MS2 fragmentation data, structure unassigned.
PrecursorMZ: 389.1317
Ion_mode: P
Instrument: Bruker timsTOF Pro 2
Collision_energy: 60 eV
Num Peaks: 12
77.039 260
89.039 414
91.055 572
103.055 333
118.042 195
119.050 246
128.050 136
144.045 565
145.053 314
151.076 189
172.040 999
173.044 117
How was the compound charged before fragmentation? [M+H]+
So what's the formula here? C20H18F2N2O4
What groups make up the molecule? amide, methoxy, benzene ring, pyridine
Identity: N-{2-[3-(difluoromethoxy)-4-methoxyphenyl]ethyl}-1-oxo-1,2-dihydroisoquinoline-4-carboxamide
Molecular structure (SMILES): COc1ccc(CCNC(=O)c2c[nH]c(=O)c3ccccc23)cc1OC(F)F
